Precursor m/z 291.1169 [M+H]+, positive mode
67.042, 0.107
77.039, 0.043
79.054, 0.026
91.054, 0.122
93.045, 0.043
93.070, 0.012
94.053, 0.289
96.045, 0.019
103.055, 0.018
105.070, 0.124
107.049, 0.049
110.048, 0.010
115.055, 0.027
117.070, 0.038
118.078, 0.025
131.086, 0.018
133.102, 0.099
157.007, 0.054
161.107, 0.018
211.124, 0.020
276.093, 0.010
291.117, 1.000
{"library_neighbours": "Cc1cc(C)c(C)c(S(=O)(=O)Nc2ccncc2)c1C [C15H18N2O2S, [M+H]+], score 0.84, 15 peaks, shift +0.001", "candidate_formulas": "C13H12F2N6 (+1.6 ppm), C15H18N2O2S (+2.5 ppm), C13H23O3PS (-3.2 ppm), C9H21Cl2FN4O (+6.8 ppm), C17H16F2O2 (-7.6 ppm); 37 CHNOPSFCl formulas within 10 ppm", "formula": "C15H18N2O2S", "fragments": "157.007 C5H5N2O2S+, 133.102 C10H13+, 94.053 C5H6N2+, 93.045 C5H5N2+, 77.039 C6H5+", "diagnostic_ions": "77.039 = phenyl", "smiles": "CC(C)(C)c1ccc(S(=O)(=O)Nc2ccncc2)cc1", "instrument": "Bruker timsTOF Pro 2", "collision_energy": "20/40/60 eV combined", "ccs": "175.9"}
